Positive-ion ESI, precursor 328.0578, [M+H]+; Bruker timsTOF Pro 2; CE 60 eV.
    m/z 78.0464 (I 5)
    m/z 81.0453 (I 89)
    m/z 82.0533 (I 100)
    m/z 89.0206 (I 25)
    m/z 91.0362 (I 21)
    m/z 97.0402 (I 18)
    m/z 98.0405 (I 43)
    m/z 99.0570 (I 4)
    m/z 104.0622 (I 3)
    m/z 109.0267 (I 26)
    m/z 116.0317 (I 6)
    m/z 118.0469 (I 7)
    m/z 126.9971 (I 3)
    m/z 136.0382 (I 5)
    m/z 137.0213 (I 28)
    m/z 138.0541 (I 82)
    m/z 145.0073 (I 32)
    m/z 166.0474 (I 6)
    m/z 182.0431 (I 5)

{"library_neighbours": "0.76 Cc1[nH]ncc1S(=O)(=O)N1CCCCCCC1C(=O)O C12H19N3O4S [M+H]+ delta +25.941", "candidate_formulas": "C18H8F3NO2 (-0.6 ppm), C10H12F3N3O4S (+1.4 ppm), C14H10N5O3P (-4.9 ppm), C11H13F3NO5P (+6.7 ppm), C7H16F3N3O4S2 (-8.9 ppm); 86 CHNOPSFCl formulas within 10 ppm", "formula": "C10H12F3N3O4S", "fragments": "137.0213 C5H4F3O+; 109.0267 C4H4F3+; 91.0362 C4H5F2+; 89.0206 C4H3F2+; 82.0533 C4H6N2+", "smiles": "Cc1[nH]ncc1S(=O)(=O)N1CC(C(=O)O)C(C(F)(F)F)C1", "name": "rac-(3R,4R)-1-[(5-methyl-1H-pyrazol-4-yl)sulfonyl]-4-(trifluoromethyl)pyrrolidine-3-carboxylic acid"}
